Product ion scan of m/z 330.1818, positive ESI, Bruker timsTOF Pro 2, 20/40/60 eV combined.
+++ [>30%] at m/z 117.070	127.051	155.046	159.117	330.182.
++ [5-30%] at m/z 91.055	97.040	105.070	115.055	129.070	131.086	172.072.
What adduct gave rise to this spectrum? [M+H]+. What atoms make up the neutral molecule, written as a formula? C18H23N3O3. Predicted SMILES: Cc1noc(COCC(=O)N2C(C)CC(c3ccccc3)C2C)n1.
